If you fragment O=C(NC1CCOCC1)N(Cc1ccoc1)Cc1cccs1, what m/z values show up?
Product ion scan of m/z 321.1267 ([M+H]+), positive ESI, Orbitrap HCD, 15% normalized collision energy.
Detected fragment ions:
strong (>30%): 110.0597 [C6H8NO+] 97.0103 [C5H5S+]
medium (5-30%): 321.1264 [C16H21N2O3S+] 81.0332 [C5H5O+]
weak (<5%): 237.1233 [C12H17N2O3+]
